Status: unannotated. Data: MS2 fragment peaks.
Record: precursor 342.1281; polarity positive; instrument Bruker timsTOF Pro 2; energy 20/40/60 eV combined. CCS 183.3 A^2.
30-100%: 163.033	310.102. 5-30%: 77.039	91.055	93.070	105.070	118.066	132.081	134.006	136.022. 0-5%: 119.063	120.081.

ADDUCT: [M+H]+
NEUTRAL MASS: 341.1198
FRAGMENTS: 310.102 C17H16N3OS+, 163.033 C8H7N2S+, 105.070 C8H9+
NEUTRAL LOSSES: CH4O (methanol) to 310.102
DIAGNOSTIC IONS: 91.055 = benzyl/tropylium; 77.039 = phenyl
FORMULA: C18H19N3O2S
SMILES: C(C(=O)NCc1ccccc1COC)n1ccc(-c2ccsc2)n1
